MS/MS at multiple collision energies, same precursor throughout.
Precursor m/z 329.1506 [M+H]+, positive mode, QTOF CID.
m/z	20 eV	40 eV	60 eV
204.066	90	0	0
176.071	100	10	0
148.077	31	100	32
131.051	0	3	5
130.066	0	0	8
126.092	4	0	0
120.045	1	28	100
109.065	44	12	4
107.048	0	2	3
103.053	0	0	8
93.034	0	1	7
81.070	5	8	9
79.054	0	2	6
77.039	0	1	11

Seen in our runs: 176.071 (C10H10NO2+) tops the low-energy scan, 120.045 (C7H6NO+) tops the high-energy scan.
Question: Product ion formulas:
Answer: 204.066 C11H10NO3+, 176.071 C10H10NO2+, 148.077 C9H10NO+, 120.045 C7H6NO+, 109.065 C7H9O+, 77.039 C6H5+
Question: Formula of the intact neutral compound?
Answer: C18H20N2O4
Question: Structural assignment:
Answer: CC(Cc1ccco1)NC(=O)CN1C(=O)C(C)Oc2ccccc21
